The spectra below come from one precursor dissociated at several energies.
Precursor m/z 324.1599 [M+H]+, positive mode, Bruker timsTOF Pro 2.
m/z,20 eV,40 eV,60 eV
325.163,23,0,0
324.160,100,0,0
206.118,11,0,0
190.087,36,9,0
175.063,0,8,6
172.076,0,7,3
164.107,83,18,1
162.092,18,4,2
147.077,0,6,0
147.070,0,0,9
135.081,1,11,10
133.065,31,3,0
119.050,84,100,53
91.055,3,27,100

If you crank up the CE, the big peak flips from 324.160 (C20H22NO3+) to 91.055 (C7H7+).
Q: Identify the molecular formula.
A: C20H21NO3
Q: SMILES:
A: COc1ccc2c(c1)CCN(C(=O)CC1OCc3ccccc31)C2
